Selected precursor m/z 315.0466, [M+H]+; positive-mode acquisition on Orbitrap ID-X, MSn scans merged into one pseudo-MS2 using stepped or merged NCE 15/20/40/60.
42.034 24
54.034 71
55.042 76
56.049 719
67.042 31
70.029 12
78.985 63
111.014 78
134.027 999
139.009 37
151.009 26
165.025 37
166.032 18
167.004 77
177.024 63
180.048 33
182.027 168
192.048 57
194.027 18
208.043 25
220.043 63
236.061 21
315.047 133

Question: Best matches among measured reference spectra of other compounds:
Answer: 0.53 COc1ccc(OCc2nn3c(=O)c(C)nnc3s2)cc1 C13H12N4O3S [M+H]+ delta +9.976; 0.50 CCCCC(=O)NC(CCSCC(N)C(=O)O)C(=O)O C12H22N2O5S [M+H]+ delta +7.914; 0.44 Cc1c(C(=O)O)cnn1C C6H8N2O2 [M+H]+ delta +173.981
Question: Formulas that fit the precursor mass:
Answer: C12H14N2O4S2 (-0.6 ppm), C14H13Cl2FN2O (+1.4 ppm), C8H2F4N10 (-2.2 ppm); 41 CHNOPSFCl formulas within 5 ppm
Question: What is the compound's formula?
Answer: C12H14N2O4S2
Question: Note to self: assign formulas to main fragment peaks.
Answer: 220.043 C11H10NO2S+; 182.027 C8H8NO2S+; 177.024 C9H7NOS+; 167.004 C7H5NO2S+; 134.027 C4H8NO2S+; 56.049 C3H6N+; 55.042 C3H5N+; 54.034 C3H4N+
Question: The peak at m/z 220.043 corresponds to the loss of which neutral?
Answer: CH5NO2S
Question: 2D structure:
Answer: COc1cccc2sc(OC3CN(S(C)(=O)=O)C3)nc12
